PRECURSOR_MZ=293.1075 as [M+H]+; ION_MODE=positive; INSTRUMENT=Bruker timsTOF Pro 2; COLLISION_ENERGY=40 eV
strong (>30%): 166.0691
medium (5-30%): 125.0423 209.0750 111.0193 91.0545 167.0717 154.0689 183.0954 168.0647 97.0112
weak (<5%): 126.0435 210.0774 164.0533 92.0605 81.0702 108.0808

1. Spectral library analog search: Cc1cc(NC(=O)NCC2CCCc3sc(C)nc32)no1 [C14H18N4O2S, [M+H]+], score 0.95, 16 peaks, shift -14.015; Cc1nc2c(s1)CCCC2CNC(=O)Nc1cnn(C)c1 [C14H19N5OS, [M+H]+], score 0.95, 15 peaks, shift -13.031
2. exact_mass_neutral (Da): 292.0994
3. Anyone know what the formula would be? C13H16N4O2S
4. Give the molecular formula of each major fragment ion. 209.0750 C10H13N2OS+; 166.0691 C9H12NS+; 125.0423 C7H9S+
5. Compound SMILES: n1c(C)sc2c1C(CNC(=O)Nc1ccon1)CCC2
